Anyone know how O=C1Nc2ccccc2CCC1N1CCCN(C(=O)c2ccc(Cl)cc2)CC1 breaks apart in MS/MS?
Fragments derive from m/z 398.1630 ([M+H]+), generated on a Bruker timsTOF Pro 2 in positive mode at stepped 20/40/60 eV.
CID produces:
- (106.0662 14) C7H8N+
- (111.0005 18) C6H4Cl+
- (132.0817 39) C9H10N+
- (138.9952 67) C7H4ClO+
- (196.0528 20) C10H11ClNO+
- (215.1193 4)
- (239.0951 7) C12H16ClN2O+
- (398.1641 100) C22H25ClN3O2+
Collision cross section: 197.5
